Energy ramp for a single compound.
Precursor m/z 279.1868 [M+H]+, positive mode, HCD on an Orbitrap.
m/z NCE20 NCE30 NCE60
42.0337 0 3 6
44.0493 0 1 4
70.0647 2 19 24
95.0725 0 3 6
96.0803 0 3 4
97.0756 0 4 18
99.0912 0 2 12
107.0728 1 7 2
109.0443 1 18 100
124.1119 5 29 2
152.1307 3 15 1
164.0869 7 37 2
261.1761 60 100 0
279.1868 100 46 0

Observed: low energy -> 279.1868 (C16H24FN2O+) base peak; high energy -> 109.0443 (C7H6F+) base peak.
1. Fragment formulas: 261.1761 C16H22FN2+; 164.0869 C10H11FN+; 152.1307 C9H16N2+; 124.1119 C8H14N+; 109.0443 C7H6F+; 99.0912 C5H11N2+; 97.0756 C5H9N2+; 70.0647 C4H8N+
2. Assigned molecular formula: C16H23FN2O
3. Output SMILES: OC(CN1CCN(Cc2ccccc2F)CC1)C1CC1
